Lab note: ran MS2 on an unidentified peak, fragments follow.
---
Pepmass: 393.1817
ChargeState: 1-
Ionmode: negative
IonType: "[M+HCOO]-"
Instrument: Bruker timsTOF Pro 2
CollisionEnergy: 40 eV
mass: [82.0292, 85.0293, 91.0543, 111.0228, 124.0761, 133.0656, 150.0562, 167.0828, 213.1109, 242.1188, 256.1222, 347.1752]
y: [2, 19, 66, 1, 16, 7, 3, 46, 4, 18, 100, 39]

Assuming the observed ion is [M+HCOO]-, M is 393.1817 - 44.9982 = 348.1835 Da.
The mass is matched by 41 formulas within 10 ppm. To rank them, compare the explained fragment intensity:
C22H24N2O2 -0.8 ppm, 100%
C17H25ClN6 +1.7 ppm, 100%
C15H24N8S -2.8 ppm, 100%
C18H20N8 +6.9 ppm, 100%
Explained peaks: C22H24N2O2 ties C18H20N8. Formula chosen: C22H24N2O2 (-0.8 ppm, RDBE 12).
Sub-formulas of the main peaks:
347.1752 C22H23N2O2-, loss of formic acid from the adduct (CH2O2)
256.1222 C15H16N2O2-, loss of C8H9O2
242.1188 C15H16NO2-, loss of C8H9NO2
167.0828 C8H11N2O2-, loss of C15H14O2
150.0562 C8H8NO2-, loss of C15H17NO2
133.0656 C9H9O-, loss of C14H16N2O3
124.0761 C7H10NO-, loss of C16H15NO3
91.0543 C7H7-, loss of C16H18N2O4
Correct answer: Cc1noc(C)c1CCC(=O)NC(Cc1ccccc1)c1ccccc1 with formula C22H24N2O2
